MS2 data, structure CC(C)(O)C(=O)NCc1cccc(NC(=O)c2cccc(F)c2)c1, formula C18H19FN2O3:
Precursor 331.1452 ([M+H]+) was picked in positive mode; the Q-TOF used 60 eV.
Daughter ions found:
mz,intensity,formula
77.0393,227,
95.0296,627,C6H4F+
104.0499,178,C7H6N+
123.0245,999,C7H4FO+
132.0449,919,C8H6NO+
165.0706,203,
183.0615,163,
185.0637,67,C12H8FN+
209.0639,58,C14H8FN+
210.0723,61,C14H9FN+
227.0757,62,C14H10FNO+
CCS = 178.6
